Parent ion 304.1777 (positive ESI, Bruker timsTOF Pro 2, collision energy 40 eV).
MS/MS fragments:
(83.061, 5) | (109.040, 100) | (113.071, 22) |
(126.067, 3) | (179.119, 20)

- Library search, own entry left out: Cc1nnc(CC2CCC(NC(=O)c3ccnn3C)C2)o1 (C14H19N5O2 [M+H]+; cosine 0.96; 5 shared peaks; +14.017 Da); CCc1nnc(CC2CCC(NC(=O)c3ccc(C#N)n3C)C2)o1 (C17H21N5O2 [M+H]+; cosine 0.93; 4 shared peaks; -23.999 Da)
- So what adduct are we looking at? [M+H]+
- What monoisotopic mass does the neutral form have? 303.1695
- Possible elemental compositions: C15H21N5O2 (+3.0 ppm), C12H25ClF3N3 (+5.0 ppm), C10H19F2N9 (-9.0 ppm); 15 CHNOPSFCl formulas within 10 ppm
- MolecularFormula: C15H21N5O2
- Please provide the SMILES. CCc1nnc(CC2CCC(NC(=O)c3ccnn3C)C2)o1
